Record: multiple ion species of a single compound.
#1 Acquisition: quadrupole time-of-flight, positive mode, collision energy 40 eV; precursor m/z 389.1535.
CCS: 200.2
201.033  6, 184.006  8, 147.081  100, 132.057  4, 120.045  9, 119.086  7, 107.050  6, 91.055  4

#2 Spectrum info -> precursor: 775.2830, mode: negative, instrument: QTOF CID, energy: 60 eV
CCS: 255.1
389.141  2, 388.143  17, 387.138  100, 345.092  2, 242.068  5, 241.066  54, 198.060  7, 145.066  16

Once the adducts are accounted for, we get 388.1462 from 389.1535 as [M+H]+, 388.1451 from 775.2830 as [2M-H]-.
Question: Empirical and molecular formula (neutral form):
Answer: C20H24N2O4S
Question: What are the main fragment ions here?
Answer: from the [M+H]+ precursor, 184.006 C7H6NO3S+, 147.081 C10H11O+, 120.045 C7H6NO+, 119.086 C9H11+, 107.050 C7H7O+
Question: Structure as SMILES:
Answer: CC(C)NS(=O)(=O)c1cccc(C(=O)NC2CCCc3c(O)cccc32)c1
